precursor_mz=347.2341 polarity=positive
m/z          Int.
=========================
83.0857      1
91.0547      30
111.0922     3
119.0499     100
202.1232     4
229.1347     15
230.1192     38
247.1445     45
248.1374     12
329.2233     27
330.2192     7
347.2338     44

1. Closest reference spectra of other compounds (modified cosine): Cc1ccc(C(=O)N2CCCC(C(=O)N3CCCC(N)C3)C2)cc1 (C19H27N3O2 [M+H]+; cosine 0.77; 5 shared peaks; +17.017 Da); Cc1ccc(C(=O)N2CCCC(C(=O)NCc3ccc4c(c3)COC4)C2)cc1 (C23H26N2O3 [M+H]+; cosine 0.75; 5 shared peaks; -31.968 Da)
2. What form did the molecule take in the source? [M+H]+
3. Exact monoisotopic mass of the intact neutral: 346.2256
4. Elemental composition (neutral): C20H30N2O3
5. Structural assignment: CCC(C)(CCO)NC(=O)C1CCCN(C(=O)c2ccc(C)cc2)C1
6. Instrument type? Bruker timsTOF Pro 2
7. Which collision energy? 20/40/60 eV combined
